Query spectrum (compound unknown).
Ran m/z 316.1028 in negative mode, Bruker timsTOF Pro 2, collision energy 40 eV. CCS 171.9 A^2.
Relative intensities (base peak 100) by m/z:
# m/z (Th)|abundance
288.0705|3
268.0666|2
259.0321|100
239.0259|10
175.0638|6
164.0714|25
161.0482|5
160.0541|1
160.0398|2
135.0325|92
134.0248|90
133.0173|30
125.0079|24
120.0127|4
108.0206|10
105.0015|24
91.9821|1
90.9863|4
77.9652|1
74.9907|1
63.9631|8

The [M-H]- assignment implies a neutral mass of 316.1028 + 1.0073 = 317.1101 Da.
Of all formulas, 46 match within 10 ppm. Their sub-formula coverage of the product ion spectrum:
C12H14F3N5O2 +0.4 ppm, 97%
C14H20FNO4S +1.2 ppm, 100%
C10H19N7OS2 +2.6 ppm, 95%
C15H13F2N5O +4.0 ppm, 96%
C17H19NO3S +4.8 ppm, 97%
C12H14F3N5O2 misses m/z 63.9631; C14H20FNO4S gets it as O2S-.
Scoring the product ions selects C14H20FNO4S (mass error +1.2 ppm, RDBE 5).
MS2 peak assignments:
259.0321 C10H10FNO4S-, loss of C4H9
164.0714 C9H10NO2-, loss of C5H9FO2S
125.0079 C3H6FO2S-, loss of C11H13NO2
108.0206 C6H4O2-, loss of C8H15FNO2S
105.0015 C3H5O2S-, loss of C11H14FNO2
The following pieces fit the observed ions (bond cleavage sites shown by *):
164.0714 *NC1CCOc2ccc(O*)cc21
125.0079 *S(=O)(=O)CCCF
105.0015 *CCCS(*)(=O)=O
Pretty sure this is N-(6-ethoxy-3,4-dihydro-2H-1-benzopyran-4-yl)-3-fluoropropane-1-sulfonamide, C14H20FNO4S, SMILES CCOc1ccc2c(c1)C(NS(=O)(=O)CCCF)CCO2.
